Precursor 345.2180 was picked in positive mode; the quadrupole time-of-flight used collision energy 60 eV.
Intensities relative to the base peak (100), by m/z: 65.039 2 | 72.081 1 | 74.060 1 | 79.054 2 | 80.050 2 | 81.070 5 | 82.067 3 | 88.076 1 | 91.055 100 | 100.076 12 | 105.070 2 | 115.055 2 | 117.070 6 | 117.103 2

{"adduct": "[M+H]+", "formula": "C20H28N2O3", "smiles": "CC(=O)NCC1CN(C(=O)C2CCC(c3ccccc3)CC2)CCO1"}
